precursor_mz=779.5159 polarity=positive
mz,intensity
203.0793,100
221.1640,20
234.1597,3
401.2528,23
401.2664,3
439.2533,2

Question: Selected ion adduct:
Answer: [2M+Na]+
Question: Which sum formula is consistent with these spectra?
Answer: C20H34N4O3
Question: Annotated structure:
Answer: CCC1(N2CCOCC2)CCN(C(=O)NC2CC(=O)N(C3CC3C)C2)CC1
Question: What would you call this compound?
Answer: 4-ethyl-N-[1-(2-methylcyclopropyl)-5-oxopyrrolidin-3-yl]-4-(morpholin-4-yl)piperidine-1-carboxamide
Question: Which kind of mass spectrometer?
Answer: Bruker timsTOF Pro 2
Question: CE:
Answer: 60 eV
Question: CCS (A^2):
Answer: 280.5
